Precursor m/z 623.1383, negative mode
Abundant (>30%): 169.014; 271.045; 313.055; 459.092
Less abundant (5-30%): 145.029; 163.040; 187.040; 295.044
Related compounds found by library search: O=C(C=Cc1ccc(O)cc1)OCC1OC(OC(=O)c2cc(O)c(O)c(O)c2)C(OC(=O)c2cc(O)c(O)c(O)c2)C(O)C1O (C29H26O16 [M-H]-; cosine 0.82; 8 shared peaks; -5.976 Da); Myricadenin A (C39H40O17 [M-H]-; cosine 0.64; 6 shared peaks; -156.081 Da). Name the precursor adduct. [M-H]-. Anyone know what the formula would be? C31H28O14. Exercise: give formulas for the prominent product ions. 459.092 C22H19O11-, 313.055 C13H13O9-, 271.045 C11H11O8-, 169.014 C7H5O5-, 145.029 C9H5O2-. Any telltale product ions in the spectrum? 169.014 = gallate; 163.040 = coumarate. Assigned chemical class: Tannins. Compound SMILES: c1cc(O)ccc1C=CC(=O)OCC1OC(OC(=O)c2cc(O)c(O)c(O)c2)C(OC(=O)C=Cc2ccc(O)cc2)C(O)C1O. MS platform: Orbitrap ID-X. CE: NCE 30.
